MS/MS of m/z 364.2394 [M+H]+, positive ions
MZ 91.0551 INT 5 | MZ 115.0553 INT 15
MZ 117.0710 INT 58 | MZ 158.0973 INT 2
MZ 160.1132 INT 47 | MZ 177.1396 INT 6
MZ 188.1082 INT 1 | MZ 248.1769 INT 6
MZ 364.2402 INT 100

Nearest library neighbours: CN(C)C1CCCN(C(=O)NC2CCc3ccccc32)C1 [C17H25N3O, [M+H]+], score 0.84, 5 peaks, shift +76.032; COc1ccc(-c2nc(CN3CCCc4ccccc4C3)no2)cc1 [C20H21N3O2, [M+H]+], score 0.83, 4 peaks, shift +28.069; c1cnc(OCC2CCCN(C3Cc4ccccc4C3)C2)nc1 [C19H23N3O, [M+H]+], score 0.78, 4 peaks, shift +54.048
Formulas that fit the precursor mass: C13H30FN9S (-2.1 ppm), C23H29N3O (+2.9 ppm), C15H33N5O3S (+4.7 ppm); 20 CHNOPSFCl formulas within 10 ppm
Molecular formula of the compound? C23H29N3O
Give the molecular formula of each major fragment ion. 160.1132 C11H14N+, 117.0710 C9H9+, 115.0553 C9H7+
In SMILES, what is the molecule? C1C(CNC(=O)CN(C)C2Cc3ccccc3C2)CCN1c1ccccc1
Instrument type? Bruker timsTOF Pro 2
Energy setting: stepped 20/40/60 eV
Collision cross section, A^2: 190.0
